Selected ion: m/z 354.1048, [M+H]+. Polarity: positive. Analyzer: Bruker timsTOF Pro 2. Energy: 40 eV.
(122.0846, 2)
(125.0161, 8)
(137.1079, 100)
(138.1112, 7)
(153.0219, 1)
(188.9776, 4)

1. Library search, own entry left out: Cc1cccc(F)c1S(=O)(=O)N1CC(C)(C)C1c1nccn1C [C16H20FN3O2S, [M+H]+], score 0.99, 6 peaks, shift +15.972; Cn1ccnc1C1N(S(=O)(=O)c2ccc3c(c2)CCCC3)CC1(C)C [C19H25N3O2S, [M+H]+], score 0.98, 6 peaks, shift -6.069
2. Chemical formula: C16H20ClN3O2S
3. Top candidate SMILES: CC1(C)CN(S(=O)(=O)c2ccc(C)c(Cl)c2)C1c1nccn1C
4. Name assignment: 2-[1-(3-chloro-4-methylbenzenesulfonyl)-3,3-dimethylazetidin-2-yl]-1-methyl-1H-imidazole
